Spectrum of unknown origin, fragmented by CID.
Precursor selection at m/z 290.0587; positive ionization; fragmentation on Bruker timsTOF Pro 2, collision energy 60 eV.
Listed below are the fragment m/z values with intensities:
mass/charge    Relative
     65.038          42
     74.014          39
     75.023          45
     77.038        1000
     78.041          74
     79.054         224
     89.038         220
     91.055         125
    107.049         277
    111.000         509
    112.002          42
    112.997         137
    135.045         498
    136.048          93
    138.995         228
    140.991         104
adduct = [M+H]+
formula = C15H12ClNO3
smiles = O=C(O)c1cccc(CNC(=O)c2cccc(Cl)c2)c1
name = 3-{[(3-chlorophenyl)formamido]methyl}benzoic acid
